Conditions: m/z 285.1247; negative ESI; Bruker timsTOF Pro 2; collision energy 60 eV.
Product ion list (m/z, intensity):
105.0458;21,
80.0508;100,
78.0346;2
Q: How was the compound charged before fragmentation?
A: [M-H]-
Q: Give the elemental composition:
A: C16H18N2O3
Q: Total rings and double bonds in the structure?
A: 9
Q: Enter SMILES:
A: c1[nH]cc(C)c1C(=O)NC(CC(=O)OC)c1ccccc1
